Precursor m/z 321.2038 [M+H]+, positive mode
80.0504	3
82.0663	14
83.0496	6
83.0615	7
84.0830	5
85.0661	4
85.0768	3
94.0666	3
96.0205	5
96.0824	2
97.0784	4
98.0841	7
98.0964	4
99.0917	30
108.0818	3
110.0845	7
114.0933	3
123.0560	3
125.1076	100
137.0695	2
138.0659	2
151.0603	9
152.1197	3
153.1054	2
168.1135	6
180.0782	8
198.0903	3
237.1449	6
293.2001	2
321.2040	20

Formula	C15H24N6O2
Smiles	O=C(NCC1CN2CCN1CC2)c1cn(C2CCOCC2)nn1
Instrument	Bruker timsTOF Pro 2
Collision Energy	40 eV
Ccs	208.6
